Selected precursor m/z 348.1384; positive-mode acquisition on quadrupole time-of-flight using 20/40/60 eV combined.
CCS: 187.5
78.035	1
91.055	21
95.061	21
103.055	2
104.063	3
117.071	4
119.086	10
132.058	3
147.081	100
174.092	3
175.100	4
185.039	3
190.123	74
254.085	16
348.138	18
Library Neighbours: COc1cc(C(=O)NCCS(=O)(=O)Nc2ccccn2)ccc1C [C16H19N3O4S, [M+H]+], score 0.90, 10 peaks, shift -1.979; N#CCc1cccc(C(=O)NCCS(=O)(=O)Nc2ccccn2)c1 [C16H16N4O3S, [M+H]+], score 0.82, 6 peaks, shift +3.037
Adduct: [M+H]+
Candidate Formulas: C15H15F2N7O (+1.5 ppm), C17H21N3O3S (+2.2 ppm), C19H19F2NO3 (-6.3 ppm); 72 CHNOPSFCl formulas within 10 ppm
Formula: C17H21N3O3S
Fragments: 254.085 C12H16NO3S+; 190.123 C12H16NO+; 175.100 C11H13NO+; 147.081 C10H11O+; 119.086 C9H11+; 117.071 C9H9+; 95.061 C5H7N2+; 91.055 C7H7+
Smiles: CC(C)c1ccc(C(=O)NCCS(=O)(=O)Nc2ccccn2)cc1
